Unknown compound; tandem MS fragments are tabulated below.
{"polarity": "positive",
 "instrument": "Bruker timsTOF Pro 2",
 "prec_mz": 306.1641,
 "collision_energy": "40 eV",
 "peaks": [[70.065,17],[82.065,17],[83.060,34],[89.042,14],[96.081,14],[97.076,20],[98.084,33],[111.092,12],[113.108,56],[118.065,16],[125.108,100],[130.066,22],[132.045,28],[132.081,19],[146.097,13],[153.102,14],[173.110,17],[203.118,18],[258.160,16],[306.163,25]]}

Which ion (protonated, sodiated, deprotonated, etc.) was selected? [M+H]+
Neutral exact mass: 305.1562
Precursor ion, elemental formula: C16H24N3OS+
Key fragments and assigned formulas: 132.045 C8H6NO+, 125.108 C7H13N2+, 113.108 C6H13N2+, 98.084 C5H10N2+, 83.060 C4H7N2+
What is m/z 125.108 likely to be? C7H13N2+
Going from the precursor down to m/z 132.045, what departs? C8H18N2S
What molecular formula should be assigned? C16H23N3OS
DBE: 7
What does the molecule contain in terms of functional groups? amide; tertiary amine; thioether; benzene ring; piperazine
Putative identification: 5-methyl-N-{2-[(methylsulfanyl)methyl]phenyl}-1,4-diazabicyclo[2.2.2]octane-2-carboxamide
Tentative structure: CSCc1ccccc1NC(=O)C1CN2CCN1CC2C
